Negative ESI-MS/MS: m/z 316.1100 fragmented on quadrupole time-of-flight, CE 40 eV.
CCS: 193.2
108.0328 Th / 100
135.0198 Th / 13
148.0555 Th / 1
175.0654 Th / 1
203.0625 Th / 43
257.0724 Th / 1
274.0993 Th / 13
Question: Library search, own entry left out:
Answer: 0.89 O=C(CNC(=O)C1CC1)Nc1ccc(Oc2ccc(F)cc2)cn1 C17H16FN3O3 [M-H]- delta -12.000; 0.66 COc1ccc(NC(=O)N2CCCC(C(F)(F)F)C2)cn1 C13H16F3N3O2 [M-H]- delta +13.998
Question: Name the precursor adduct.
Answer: [M-H]-
Question: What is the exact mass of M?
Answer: 317.1176
Question: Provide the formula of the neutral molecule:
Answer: C16H16FN3O3
Question: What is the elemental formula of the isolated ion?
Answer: C16H15FN3O3-
Question: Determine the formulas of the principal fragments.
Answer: 274.0993 C14H13FN3O2-, 203.0625 C11H8FN2O-, 135.0198 C6H3N2O2-, 108.0328 C5H4N2O-
Question: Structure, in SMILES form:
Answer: CC(=O)NC(C)C(=O)Nc1ccc(Oc2ccc(F)cc2)cn1
